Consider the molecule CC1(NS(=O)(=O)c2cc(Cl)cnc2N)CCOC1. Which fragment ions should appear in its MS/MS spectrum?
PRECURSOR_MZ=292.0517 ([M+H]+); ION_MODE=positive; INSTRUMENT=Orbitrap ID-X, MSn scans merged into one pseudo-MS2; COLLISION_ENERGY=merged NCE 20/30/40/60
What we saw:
43.0177	22
57.0697	5
67.0416	7
67.0540	4
72.9839	12
82.0287	12
85.0646	100
90.0105	15
92.0368	23
99.9948	15
102.0104	19
115.0056	3
127.0057	61
127.9897	10
143.0006	3
145.0163	13
190.9678	6
207.9944	37
208.9784	51
292.0520	23
